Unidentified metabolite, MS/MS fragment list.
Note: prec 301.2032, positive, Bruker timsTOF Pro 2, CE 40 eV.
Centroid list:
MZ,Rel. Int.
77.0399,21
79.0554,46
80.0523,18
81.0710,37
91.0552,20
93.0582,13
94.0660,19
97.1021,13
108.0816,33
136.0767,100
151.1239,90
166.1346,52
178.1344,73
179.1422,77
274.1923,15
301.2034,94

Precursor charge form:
[M+H]+
Neutral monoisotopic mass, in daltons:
300.1950
Give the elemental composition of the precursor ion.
C17H25N4O+
What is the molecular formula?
C17H24N4O
Predicted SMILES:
c1c(C2CCCCCC2)nnn1Cc1noc2c1CCCC2
What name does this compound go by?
3-[(4-cycloheptyl-1H-1,2,3-triazol-1-yl)methyl]-4,5,6,7-tetrahydro-1,2-benzoxazole
